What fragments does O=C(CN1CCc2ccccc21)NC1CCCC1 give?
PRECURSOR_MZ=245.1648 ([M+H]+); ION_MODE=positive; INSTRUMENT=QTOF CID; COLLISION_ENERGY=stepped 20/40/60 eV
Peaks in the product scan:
mz = 77.040; 105.071; 115.055; 117.058; 130.066; 131.073; 132.082; 245.165
int = 2; 4; 6; 18; 5; 2; 100; 8
CCS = 162.3
